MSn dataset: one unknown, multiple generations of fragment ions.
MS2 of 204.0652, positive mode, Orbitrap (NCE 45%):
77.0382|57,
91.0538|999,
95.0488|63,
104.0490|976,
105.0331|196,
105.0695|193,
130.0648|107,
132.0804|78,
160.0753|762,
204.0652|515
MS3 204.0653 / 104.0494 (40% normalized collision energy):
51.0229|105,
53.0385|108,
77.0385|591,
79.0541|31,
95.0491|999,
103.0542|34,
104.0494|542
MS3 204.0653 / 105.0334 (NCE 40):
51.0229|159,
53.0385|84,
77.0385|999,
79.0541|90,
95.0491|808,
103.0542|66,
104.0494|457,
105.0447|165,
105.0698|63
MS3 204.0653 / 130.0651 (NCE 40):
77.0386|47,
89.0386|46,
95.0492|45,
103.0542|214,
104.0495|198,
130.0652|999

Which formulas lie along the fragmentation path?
C11H10NO3+, minus C2H2O3 gives C9H8N+
1. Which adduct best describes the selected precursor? [M+H]+
2. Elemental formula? C11H9NO3
3. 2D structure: Cc1nc(-c2ccccc2)oc1C(=O)O
